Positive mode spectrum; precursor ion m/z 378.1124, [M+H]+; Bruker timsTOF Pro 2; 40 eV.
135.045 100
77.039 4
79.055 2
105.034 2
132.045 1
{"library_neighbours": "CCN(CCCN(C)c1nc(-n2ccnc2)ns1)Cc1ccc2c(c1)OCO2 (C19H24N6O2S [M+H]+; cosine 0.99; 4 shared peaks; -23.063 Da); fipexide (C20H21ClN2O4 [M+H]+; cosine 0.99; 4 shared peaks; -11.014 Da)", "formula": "C17H19N3O5S", "fragments": "135.045 C8H7O2+; 77.039 C6H5+", "smiles": "c1ccc(S(=O)(=O)NC)cc1CNC(=O)NCc1ccc2c(c1)OCO2"}
